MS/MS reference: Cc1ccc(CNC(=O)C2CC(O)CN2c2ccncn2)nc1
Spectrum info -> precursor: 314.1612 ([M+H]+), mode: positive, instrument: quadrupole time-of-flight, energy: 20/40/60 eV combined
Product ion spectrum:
108.056 8
119.061 4
120.056 6
136.087 13
146.072 51
164.082 100
192.077 45
314.162 14
CCS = 180.0
